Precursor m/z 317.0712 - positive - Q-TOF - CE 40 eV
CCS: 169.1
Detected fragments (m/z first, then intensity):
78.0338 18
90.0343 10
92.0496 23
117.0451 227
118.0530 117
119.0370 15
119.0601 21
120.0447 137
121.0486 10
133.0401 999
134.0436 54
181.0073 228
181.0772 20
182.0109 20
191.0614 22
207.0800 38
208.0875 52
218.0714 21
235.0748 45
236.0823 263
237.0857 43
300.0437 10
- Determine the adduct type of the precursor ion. [M+H]+
- Which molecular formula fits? C14H12N4O3S
- Tentative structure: NC(=O)c1ccccc1NS(=O)(=O)c1c[nH]c2ncccc12
